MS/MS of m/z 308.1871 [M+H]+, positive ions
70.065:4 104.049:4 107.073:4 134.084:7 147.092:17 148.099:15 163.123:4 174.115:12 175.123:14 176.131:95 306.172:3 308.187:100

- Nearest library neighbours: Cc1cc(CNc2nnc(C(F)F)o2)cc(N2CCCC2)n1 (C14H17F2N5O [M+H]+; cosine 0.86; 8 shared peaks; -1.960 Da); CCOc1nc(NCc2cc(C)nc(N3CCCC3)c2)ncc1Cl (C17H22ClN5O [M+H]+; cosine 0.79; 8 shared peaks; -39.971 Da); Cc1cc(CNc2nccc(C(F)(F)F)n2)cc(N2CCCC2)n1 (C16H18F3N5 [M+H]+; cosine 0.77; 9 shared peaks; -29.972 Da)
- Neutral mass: 307.1797
- What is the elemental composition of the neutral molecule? C18H21N5
- Identify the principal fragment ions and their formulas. 176.131 C11H16N2+; 148.099 C9H12N2+; 147.092 C9H11N2+
- How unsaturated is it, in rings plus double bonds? 11
- Identify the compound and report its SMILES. Cc1cc(CNc2ccc(C)c(C#N)n2)cc(N2CCCC2)n1
- Instrument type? Orbitrap ID-X, MSn scans merged into one pseudo-MS2
- Collision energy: NCE 20/40/45/60 merged
